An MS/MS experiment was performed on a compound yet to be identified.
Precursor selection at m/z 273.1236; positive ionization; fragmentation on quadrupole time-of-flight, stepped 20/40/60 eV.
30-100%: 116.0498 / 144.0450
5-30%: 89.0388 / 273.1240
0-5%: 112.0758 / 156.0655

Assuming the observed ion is [M+H]+, M is 273.1236 - 1.0073 = 272.1163 Da.
Mass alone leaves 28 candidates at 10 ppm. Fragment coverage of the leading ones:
C7H18ClFN6O2 -0.2 ppm, 55%
C15H16N2O3 +0.8 ppm, 100%
C8H13FN8O2 +6.5 ppm, 99%
Fragment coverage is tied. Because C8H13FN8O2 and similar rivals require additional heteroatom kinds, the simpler C15H16N2O3 is chosen (+0.8 ppm; RDBE 9).
Going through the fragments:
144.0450 C9H6NO+, loss of C6H11NO2
116.0498 C8H6N+, loss of C7H11NO3
Assign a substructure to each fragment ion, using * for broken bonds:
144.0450 *C(=O)c1cccc2cc[nH]c12
116.0498 *c1cccc2cc[nH]c12
Output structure C(=O)(O)C1CCN(C(=O)c2cccc3cc[nH]c23)CC1, formula C15H16N2O3.
